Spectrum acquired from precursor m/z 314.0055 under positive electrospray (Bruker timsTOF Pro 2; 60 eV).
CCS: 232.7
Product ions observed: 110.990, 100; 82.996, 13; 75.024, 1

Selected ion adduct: [M+H]+. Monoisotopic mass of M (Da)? 312.9976. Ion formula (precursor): C13H10ClFNO3S+. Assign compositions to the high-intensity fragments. 110.990 C5H3OS+. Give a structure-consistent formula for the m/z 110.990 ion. C5H3OS+. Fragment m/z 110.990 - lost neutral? C8H7ClFNO2. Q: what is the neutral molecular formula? C13H9ClFNO3S. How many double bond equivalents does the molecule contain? 9. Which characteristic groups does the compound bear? carboxylic acid; amide; benzene ring; thiophene; aryl fluoride; aryl chloride. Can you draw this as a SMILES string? O=C(O)C(NC(=O)c1cccs1)c1ccc(Cl)c(F)c1.
